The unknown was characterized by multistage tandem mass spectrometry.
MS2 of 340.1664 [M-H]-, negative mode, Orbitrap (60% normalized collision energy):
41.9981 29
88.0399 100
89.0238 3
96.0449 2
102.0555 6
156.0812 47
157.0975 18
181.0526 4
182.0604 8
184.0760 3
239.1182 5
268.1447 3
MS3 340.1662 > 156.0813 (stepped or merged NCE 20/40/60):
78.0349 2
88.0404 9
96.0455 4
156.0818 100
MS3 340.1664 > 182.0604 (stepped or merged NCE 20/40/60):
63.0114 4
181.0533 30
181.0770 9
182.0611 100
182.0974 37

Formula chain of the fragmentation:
C19H22N3O3- -(C8H12N2O3)-> C11H10N-
C19H22N3O3- -(C7H14N2O2)-> C12H8NO-
1. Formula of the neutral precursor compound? C19H23N3O3
2. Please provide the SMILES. COCC(=O)N1CCN(C(=O)c2c[nH]cc2Cc2ccccc2)CC1
